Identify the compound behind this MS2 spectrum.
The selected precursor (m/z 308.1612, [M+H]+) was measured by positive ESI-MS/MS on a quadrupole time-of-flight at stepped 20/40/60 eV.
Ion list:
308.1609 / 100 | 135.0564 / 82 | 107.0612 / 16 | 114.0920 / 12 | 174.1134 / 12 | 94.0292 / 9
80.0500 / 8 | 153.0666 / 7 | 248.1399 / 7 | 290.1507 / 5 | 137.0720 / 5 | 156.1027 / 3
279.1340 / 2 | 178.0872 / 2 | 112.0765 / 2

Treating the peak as [M+H]+ leaves a neutral of 308.1612 - 1.0073 = 307.1539 Da.
The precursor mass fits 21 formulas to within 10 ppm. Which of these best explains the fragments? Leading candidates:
C15H21N3O4 +2.3 ppm, 100%
C9H22N7O3P +5.7 ppm, 53%
C13H18FN7O -5.7 ppm, 89%
C15H22ClN5 -8.0 ppm, 71%
C10H19F2N7O2 -9.5 ppm, 47%
We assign C15H21N3O4, which fits the MS/MS peaks best (+2.3 ppm; RDBE = 7).
My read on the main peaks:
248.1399 C13H18N3O2+, loss of acetic acid (C2H4O2)
174.1134 C8H16NO3+, loss of C7H6N2O
135.0564 C7H7N2O+, loss of C8H15NO3
114.0920 C6H12NO+, loss of C9H10N2O3
107.0612 C6H7N2+, loss of C9H15NO4
94.0292 C5H4NO+, loss of C10H18N2O3
80.0500 C5H6N+, loss of C10H16N2O4
Correct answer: Cc1ncc(C(=O)N(CCC(=O)O)CC2CCCO2)c(C)n1 with formula C15H21N3O4
